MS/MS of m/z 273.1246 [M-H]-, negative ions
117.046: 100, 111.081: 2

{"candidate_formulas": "C15H18N2O3 (+0.5 ppm), C7H20ClFN6O2 (-0.6 ppm), C13H20F2N2S (+1.3 ppm), C9H19N6O2P (+4.3 ppm), C13H15FN6 (-8.6 ppm); 19 CHNOPSFCl formulas within 10 ppm", "formula": "C15H18N2O3", "fragments": "117.046 C7H5N2-", "smiles": "CCC(CC)(CC(=O)Nc1cccc(C#N)c1)C(=O)O", "instrument": "Bruker timsTOF Pro 2", "collision_energy": "40 eV", "ccs": "165.2"}
